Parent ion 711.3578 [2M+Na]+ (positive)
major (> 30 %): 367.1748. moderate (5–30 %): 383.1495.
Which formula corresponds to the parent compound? C18H24N4O3
Q: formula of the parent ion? C36H48N8NaO6+
Main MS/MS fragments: 367.1748 C18H24N4NaO3+
Which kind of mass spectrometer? Bruker timsTOF Pro 2
Which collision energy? 40 eV
Collision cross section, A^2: 242.6
